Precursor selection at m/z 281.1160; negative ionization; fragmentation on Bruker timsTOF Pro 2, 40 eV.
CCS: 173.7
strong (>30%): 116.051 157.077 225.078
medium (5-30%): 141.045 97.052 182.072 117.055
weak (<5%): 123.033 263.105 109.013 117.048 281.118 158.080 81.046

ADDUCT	[M-H]-
FORMULA	C14H14N6O
SMILES	n1(C)cnnc1NC(=O)c1cn(-c2ccccc2)nc1C
